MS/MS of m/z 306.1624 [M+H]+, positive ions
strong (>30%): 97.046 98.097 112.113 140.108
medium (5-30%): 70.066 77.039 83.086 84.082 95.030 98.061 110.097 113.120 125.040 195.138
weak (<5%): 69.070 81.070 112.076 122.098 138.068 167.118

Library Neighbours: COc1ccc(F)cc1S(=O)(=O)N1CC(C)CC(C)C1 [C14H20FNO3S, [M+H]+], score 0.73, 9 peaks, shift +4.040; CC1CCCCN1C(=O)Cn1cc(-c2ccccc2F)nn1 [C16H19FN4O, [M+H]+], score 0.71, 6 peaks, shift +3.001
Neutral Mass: 305.1540
Formula: C16H20FN3O2
Precursor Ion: C16H21FN3O2+
Fragments: 125.040 C7H6FO+, 112.113 C7H14N+, 98.097 C6H12N+, 97.046 C6H6F+, 83.086 C6H11+
Diagnostic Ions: 84.082 = tetrahydropyridinium (piperidine type)
Smiles: CC1CC(c2nc(COc3ccccc3F)no2)CCN1C
Name: (2S,4S)-4-{3-[(2-fluorophenoxy)methyl]-1,2,4-oxadiazol-5-yl}-1,2-dimethylpiperidine
Instrument: Bruker timsTOF Pro 2
Collision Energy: 40 eV
